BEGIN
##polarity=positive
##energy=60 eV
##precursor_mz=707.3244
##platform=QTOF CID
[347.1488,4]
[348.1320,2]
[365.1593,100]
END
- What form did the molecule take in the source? [2M+Na]+
- Exact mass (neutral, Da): 342.1692
- Proposed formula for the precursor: C36H44N8NaO6+
- Interpreted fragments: 365.1593 C18H22N4NaO3+
- Formula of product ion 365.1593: C18H22N4NaO3+
- Give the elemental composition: C18H22N4O3
- Note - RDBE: 10
- Which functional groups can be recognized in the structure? amide, benzene ring, pyrazole
- Tentative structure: CC(Cn1cccn1)(NC(=O)c1cccc2c1OCC2(C)C)C(N)=O
